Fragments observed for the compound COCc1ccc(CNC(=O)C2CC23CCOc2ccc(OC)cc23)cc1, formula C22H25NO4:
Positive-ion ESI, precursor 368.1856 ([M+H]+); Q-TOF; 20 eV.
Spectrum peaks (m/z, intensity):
  105.070 : 13
  119.086 : 6
  120.082 : 4
  134.097 : 5
  135.081 : 29
  175.076 : 3
  189.093 : 9
  217.087 : 40
  291.139 : 12
  319.133 : 5
  336.160 : 100
  368.187 : 11
Collision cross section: 187.9
